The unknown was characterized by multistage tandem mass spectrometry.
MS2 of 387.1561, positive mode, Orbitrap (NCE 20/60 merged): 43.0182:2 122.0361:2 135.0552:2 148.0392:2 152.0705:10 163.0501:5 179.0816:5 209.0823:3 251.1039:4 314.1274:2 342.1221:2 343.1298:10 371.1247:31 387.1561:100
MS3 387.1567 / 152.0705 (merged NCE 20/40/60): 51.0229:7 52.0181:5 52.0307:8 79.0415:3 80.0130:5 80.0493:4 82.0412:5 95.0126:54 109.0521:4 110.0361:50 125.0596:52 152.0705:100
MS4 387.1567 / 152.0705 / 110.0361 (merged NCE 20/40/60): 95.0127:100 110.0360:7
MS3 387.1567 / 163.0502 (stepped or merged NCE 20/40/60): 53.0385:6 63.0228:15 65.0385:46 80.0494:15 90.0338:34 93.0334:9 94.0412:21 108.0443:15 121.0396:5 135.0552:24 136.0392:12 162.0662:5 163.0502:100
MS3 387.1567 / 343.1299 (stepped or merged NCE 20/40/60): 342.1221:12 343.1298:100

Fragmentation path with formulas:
C21H19N6O2+, minus C2H4O gives C19H15N6O+
adduct	[M+H]+
formula	C21H18N6O2
smiles	COc1ccc(-c2nc3c4cnn(-c5ccccc5C)c4ncn3n2)cc1OC
